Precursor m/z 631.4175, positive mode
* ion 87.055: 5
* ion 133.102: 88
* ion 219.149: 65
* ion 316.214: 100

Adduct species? [2M+H]+. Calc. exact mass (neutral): 315.2059. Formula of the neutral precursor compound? C17H25N5O. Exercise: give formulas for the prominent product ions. 316.214 C17H26N5O+, 219.149 C13H19N2O+, 133.102 C10H13+. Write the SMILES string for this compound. CCc1nncn1CCNC(=O)NCc1c(C)cc(C)cc1C. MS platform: Bruker timsTOF Pro 2. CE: stepped 20/40/60 eV. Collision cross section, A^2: 246.3.
